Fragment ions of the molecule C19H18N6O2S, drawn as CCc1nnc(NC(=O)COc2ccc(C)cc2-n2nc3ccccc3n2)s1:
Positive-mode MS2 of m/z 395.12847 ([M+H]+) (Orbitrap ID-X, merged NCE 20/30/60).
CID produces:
238.09741:100[C14H12N3O+] 266.09213:44[C15H12N3O2+] 92.04926:14 142.04331:8[C5H8N3S+] 118.05237:8 65.03838:7 113.01660:7[C4H5N2S+] 395.12854:6[C19H19N6O2S+] 83.06020:6 119.06021:5 210.10252:4[C13H12N3+] 223.07390:4 170.03831:4[C6H8N3OS+] 120.04423:2
